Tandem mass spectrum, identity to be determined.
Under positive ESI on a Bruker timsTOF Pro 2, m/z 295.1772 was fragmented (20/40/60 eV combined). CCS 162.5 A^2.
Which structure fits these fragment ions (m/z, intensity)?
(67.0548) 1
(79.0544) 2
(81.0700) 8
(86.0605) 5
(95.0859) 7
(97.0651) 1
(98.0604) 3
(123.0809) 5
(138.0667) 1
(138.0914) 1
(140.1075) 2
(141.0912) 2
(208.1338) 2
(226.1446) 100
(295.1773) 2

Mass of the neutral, [M+H]+ basis: 295.1772 - 1.0073 = 294.1699 Da
14 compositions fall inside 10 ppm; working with C14H22N4O3 (+2.5 ppm; RDBE 6).
Assigned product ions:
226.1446 C12H20NO3+, loss of C2H3N3
123.0809 C8H11O+, loss of C6H12N4O2
95.0859 C7H11+, loss of C7H12N4O3
86.0605 C4H8NO+, loss of C10H15N3O2
81.0700 C6H9+, loss of C8H14N4O3
Substructure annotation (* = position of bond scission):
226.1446 *CCCC(=O)N1CCCCC1CCC(=O)O
The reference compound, O=C(O)CCC1CCCCN1C(=O)CCCn1cncn1, has the formula C14H22N4O3.
